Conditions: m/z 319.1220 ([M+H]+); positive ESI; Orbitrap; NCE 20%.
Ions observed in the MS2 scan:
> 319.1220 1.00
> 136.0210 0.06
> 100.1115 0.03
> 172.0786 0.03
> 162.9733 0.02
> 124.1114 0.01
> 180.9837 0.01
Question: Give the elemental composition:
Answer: C15H18N4O2S
Question: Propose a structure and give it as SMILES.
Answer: O=C(CSc1nnc(-c2ccncc2)o1)N1CCCCCC1
